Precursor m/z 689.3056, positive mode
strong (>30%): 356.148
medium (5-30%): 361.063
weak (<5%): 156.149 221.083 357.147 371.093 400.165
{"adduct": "[2M+Na]+", "formula": "C18H23NO5", "precursor_ion": "C36H46N2NaO10+", "smiles": "COc1cccc(C2(C(=O)N3CCOC(C(=O)O)C3)CCCC2)c1", "instrument": "Bruker timsTOF Pro 2", "collision_energy": "20 eV", "ccs": "246.0"}
